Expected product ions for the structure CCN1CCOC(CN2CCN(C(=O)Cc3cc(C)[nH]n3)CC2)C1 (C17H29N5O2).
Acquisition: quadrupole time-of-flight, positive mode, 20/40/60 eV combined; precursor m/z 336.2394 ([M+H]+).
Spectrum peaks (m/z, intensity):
84.0819 21 C5H10N+
86.0975 70 C5H12N+
95.0612 229 C5H7N2+
99.0926 81 C5H11N2+
102.0921 59 C5H12NO+
121.0769 21 C7H9N2+
123.0560 73 C6H7N2O+
125.1085 23 C7H13N2+
128.1077 219 C7H14NO+
166.0976 57 C8H12N3O+
192.1142 89 C10H14N3O+
214.1920 513 C11H24N3O+
221.1406 48 C11H17N4O+
336.2396 999 C17H30N5O2+
CCS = 269.4
